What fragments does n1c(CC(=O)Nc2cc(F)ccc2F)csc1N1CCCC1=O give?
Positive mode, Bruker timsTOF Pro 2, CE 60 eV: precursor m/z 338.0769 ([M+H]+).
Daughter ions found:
DOMINANT [30-100%]: 108.068; 109.076; 119.061; 120.068; 137.071; 153.048 [C7H9N2S+]; 181.043 [C8H9N2OS+]
INTERMEDIATE [5-30%]: 70.995
CCS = 177.1
